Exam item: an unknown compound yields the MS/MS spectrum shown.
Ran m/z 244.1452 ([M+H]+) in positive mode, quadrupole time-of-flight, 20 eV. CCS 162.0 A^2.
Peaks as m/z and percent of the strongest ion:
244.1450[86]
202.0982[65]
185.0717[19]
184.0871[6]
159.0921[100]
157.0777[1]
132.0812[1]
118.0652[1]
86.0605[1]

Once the [M+H]+ adduct is accounted for, M = 244.1452 - 1.0073 = 243.1379 Da.
8 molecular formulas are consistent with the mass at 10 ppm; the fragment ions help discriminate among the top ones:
C6H19ClFN7 +1.9 ppm, 43%
C14H17N3O +3.1 ppm, 99%
C7H14FN9 +9.5 ppm, 56%
Annotation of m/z 185.0717 as C11H9N2O+ requires C14H17N3O; C7H14FN9 cannot supply it.
Given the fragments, C14H17N3O is the most plausible formula (+3.1 ppm; RDBE 8).
Working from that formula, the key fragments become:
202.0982 C11H12N3O+, loss of propene (C3H6)
185.0717 C11H9N2O+, loss of C3H9N
184.0871 C11H10N3+, loss of C3H8O
159.0921 C10H11N2+, loss of C4H7NO
It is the C14H17N3O compound drawn as CC(C)NC(=O)c1cccc(-c2cnn(C)c2)c1.
